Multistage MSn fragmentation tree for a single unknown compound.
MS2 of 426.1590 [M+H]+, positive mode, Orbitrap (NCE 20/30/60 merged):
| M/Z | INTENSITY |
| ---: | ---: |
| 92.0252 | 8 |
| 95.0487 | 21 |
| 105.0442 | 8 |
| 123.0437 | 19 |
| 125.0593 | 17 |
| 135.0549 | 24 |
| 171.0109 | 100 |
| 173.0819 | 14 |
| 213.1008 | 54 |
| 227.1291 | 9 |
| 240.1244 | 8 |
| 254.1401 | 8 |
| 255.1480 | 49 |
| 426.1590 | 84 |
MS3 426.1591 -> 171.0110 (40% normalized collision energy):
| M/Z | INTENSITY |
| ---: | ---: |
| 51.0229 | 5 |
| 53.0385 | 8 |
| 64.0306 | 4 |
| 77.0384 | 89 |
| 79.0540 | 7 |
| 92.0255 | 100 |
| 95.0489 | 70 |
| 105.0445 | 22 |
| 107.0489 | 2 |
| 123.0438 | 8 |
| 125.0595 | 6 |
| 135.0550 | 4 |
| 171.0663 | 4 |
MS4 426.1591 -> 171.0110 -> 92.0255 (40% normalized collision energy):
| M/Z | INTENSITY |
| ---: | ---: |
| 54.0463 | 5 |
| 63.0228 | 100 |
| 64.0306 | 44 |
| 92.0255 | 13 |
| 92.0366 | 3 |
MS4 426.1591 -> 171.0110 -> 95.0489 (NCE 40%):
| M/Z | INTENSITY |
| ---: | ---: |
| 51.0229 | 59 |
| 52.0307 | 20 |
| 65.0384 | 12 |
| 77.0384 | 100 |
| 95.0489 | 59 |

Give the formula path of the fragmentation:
C21H24N5O3S+ -(C14H17N5)-> C7H7O3S+ -(CH3O2S)-> C6H4O+
C21H24N5O3S+ -(C14H17N5)-> C7H7O3S+ -(CO2S)-> C6H7O+
Formula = C21H23N5O3S
Smiles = c1cccc2c1nc(N(C)S(=O)(=O)c1ccc(OC)cc1)c1nnc(CC(C)C)n12
